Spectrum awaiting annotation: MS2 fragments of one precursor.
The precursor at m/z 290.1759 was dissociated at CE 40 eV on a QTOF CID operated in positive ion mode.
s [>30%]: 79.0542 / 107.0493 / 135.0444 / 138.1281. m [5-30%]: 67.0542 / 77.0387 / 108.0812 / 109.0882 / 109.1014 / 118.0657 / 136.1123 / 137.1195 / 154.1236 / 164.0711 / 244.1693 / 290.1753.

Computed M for [M+H]+: 290.1759 - 1.0073 = 289.1686
Candidates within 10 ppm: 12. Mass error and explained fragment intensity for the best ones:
C10H23N7OS +0.5 ppm, 90%
C17H23NO3 +2.9 ppm, 96%
C11H24N5O2P +6.4 ppm, 71%
C10H20FN7O2 +8.2 ppm, 76%
C12H21F2N5O -9.7 ppm, 76%
Alternative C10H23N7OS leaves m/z 244.1693 unexplained; C17H23NO3 annotates it as C16H22NO+.
Given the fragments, C17H23NO3 is the most plausible formula (+2.9 ppm; RDBE 7).
Assign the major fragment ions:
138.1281 C9H16N+, loss of C8H8O3
136.1123 C9H14N+, loss of C8H10O3
135.0444 C8H7O2+, loss of C9H17NO
109.1014 C8H13+, loss of C9H11NO3
107.0493 C7H7O+, loss of C10H17NO2
79.0542 C6H7+, loss of C11H17NO3
77.0387 C6H5+, loss of C11H19NO3; phenyl
Fragment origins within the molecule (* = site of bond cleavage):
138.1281 *N1CCC2(*)CCCCC2C1
136.1123 *N1CCC2(*)CCCCC2C1
135.0444 *C(C(=O)O)c1ccccc1
79.0542 *c1ccccc1
Conclusion: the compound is O=C(O)C(c1ccccc1)N1CCC2(O)CCCCC2C1, formula C17H23NO3.
